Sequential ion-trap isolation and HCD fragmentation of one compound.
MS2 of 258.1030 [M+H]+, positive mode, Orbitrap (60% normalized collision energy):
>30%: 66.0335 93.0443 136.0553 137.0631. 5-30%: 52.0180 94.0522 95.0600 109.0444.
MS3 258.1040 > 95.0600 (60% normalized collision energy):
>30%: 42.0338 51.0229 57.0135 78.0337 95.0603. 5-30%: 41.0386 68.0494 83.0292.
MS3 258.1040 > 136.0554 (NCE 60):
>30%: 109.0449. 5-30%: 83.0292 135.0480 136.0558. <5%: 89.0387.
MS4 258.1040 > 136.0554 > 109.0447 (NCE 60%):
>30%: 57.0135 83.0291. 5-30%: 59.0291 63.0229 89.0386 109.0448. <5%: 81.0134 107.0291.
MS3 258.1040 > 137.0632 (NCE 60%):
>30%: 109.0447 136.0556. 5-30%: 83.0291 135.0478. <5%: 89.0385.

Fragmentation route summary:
C14H13FN3O+ -(C9H6FNO)-> C5H7N2+
C14H13FN3O+ -(C6H6N2O)-> C8H7FN+ -(CHN)-> C7H6F+
C14H13FN3O+ -(C6H5N2O)-> C8H8FN+
1. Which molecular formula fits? C14H12FN3O
2. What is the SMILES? Cc1cc(C(=O)N2CCc3cc(F)ccc32)ncn1
